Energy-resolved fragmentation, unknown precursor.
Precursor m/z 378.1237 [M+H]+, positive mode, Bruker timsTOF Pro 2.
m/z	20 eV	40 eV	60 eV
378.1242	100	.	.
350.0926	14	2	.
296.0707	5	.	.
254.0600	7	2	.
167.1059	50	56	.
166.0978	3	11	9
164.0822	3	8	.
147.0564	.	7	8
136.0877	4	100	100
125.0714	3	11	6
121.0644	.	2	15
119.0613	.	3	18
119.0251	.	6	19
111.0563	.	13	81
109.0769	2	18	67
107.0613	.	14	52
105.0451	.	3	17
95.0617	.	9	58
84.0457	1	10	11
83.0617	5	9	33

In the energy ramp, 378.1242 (C16H20N5O4S+) starts as the base peak and 136.0877 (C7H10N3+) ends as it.
1. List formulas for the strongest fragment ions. 350.0926 C14H16N5O4S+, 166.0978 C8H12N3O+, 136.0877 C7H10N3+, 125.0714 C6H9N2O+, 119.0613 C7H7N2+, 119.0251 C6H3N2O+, 111.0563 C5H7N2O+, 109.0769 C6H9N2+
2. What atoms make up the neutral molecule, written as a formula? C16H19N5O4S
3. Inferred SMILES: CCc1noc2ncc(S(=O)(=O)N3CCOC(c4cnn(C)c4)C3)cc12
4. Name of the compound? 4-({3-ethyl-[1,2]oxazolo[5,4-b]pyridin-5-yl}sulfonyl)-2-(1-methyl-1H-pyrazol-4-yl)morpholine
